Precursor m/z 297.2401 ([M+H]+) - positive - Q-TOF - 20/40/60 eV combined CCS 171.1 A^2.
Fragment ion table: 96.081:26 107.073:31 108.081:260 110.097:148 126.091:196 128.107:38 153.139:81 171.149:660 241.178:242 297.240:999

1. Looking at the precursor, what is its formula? C14H29N6O+
2. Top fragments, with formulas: 241.178 C10H21N6O+; 171.149 C9H19N2O+; 126.091 C7H12NO+; 110.097 C7H12N+; 108.081 C7H10N+
3. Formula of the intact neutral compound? C14H28N6O
4. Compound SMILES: CN(C)CC1(O)CCCN(Cc2nnnn2C(C)(C)C)C1
5. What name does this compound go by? 1-[(1-tert-butyl-1H-1,2,3,4-tetrazol-5-yl)methyl]-3-[(dimethylamino)methyl]piperidin-3-ol
